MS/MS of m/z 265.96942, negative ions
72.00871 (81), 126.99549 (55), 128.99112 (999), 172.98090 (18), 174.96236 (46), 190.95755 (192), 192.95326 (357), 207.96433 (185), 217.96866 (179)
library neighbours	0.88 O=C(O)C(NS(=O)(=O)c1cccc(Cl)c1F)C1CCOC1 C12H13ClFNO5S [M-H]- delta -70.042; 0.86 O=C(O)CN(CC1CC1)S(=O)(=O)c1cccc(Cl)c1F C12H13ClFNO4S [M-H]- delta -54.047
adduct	[M-H]-
formula	C8H7ClFNO4S
fragments	217.96866 C7H5ClNO3S-; 207.96433 C6H4ClFNO2S-; 192.95326 C6H3ClFO2S-; 174.96236 C6H4ClO2S-; 128.99112 C6H3ClF-; 72.00871 C2H2NO2-
groups	carboxylic acid; sulfonamide; benzene ring; aryl fluoride; aryl chloride
smiles	O=C(O)CNS(=O)(=O)c1cc(Cl)ccc1F
instrument	Orbitrap ID-X
collision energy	NCE 30
